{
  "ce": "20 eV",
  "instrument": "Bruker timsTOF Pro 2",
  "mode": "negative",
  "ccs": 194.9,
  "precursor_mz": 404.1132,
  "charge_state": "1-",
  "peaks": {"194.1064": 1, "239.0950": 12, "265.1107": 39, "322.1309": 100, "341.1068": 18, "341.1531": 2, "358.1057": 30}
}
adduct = [M+HCOO]-
formula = C17H18ClN5O2
neutral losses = CH2O2 (formic acid from the adduct) to 358.1057
smiles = CNC(=O)C1Cn2c(C)nnc2CN1Cc1c(Cl)oc2ccccc12
